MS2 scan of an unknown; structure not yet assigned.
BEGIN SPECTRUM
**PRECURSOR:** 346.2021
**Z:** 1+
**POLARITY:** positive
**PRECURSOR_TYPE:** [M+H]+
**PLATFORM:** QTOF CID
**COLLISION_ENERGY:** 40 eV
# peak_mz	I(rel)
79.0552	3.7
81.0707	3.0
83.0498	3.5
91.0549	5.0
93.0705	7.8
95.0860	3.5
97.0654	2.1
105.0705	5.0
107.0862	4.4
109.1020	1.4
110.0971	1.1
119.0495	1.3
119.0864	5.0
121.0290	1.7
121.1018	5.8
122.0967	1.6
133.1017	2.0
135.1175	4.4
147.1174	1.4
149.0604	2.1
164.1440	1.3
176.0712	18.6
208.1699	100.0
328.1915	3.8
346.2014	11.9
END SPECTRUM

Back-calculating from [M+H]+, 346.2021 - 1.0073 yields a neutral mass of 345.1948 Da.
Got 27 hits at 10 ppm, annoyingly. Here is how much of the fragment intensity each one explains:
C13H27N7O2S +0.4 ppm, 90%
C20H27NO4 +2.4 ppm, 100%
C18H24FN5O -4.8 ppm, 96%
A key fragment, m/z 149.0604, matches C9H9O2+ derived from C20H27NO4 and has no counterpart in C18H24FN5O.
Preferred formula C20H27NO4 -- +2.4 ppm, RDBE 8, strongest fragment support.
What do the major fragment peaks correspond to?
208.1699 C13H22NO+, loss of C7H6O3
176.0712 C10H10NO2+, loss of C10H18O2
121.1018 C9H13+, loss of C11H15NO4
119.0864 C9H11+, loss of C11H17NO4
93.0705 C7H9+, loss of C13H19NO4
We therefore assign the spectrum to O=C(O)c1ccccc1OCCN1CC2(CCOCC2)C2CCCC21, a compound of formula C20H27NO4.
